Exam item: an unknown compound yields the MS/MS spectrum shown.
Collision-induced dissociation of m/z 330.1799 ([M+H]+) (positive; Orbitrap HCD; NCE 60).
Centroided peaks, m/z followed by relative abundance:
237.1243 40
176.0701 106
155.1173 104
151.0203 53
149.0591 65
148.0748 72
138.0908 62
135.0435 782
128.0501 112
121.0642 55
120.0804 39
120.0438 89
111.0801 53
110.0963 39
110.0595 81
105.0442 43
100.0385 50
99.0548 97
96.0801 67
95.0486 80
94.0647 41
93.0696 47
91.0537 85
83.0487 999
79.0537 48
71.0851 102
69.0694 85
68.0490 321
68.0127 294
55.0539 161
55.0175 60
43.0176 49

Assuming [M+H]+, subtracting the adduct gives 330.1799 - 1.0073 = 329.1726 Da for the neutral.
Tolerance 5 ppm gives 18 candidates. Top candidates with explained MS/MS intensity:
C11H20FN9O2 +0.7 ppm, 99%
C12H24N7O2P -0.9 ppm, 96%
C13H24ClN7O -1.4 ppm, 94%
C18H23N3O3 -4.0 ppm, 96%
Tied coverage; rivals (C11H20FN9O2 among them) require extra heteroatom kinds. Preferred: C18H23N3O3, -4.0 ppm, RDBE 9.
Peak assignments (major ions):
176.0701 C10H10NO2+, loss of C8H14N2O
155.1173 C8H15N2O+, loss of C10H9NO2
120.0438 C7H6NO+, loss of C11H18N2O2
99.0548 C4H7N2O+, loss of C14H17NO2
83.0487 C5H7O+, loss of C13H17N3O2
71.0851 C5H11+, loss of C13H13N3O3
68.0490 C4H6N+, loss of C14H18N2O3
68.0127 C3H2NO+, loss of C15H22N2O2
55.0539 C4H7+, loss of C14H17N3O3
The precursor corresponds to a C18H23N3O3 species with structure CC1(C)CC(=O)CC(=NNC(=O)CCC(=O)Nc2ccccc2)C1.
No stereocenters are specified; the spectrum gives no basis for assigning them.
